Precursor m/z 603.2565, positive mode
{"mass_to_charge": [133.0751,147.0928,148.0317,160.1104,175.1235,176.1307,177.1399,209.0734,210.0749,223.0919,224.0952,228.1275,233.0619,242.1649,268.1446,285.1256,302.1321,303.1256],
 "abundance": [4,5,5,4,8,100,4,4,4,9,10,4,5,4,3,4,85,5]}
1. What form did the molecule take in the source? [2M+H]+
2. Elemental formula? C16H19N3OS
3. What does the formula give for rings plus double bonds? 9
4. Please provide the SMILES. C1CCCC(c2ccncc2)N(C(=O)c2csc(C)n2)C1
5. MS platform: Bruker timsTOF Pro 2
6. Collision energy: 60 eV
7. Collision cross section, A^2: 249.7
